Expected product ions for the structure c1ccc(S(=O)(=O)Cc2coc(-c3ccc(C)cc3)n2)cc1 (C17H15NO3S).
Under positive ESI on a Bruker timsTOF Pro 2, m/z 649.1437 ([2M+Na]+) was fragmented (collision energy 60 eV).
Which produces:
115.0548	4
117.0706	39
144.0805	14
172.0769	45
210.0544	4
336.0669	100
Collision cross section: 238.9
